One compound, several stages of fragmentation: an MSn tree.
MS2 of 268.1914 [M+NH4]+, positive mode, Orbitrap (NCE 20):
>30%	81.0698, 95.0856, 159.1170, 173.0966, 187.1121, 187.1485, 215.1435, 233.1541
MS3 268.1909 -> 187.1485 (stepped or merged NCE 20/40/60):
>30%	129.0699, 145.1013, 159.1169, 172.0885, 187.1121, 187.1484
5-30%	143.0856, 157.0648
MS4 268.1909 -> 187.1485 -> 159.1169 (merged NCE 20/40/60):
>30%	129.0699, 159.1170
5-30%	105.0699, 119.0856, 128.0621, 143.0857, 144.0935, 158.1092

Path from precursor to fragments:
C15H26NO3+ -(CH7NO3)-> C14H19+ -(C2H4)-> C12H15+
{"formula": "C15H22O3", "smiles": "C(C)(=CCCC(C)(O)C=C)C1CC=C(C)C(=O)O1"}
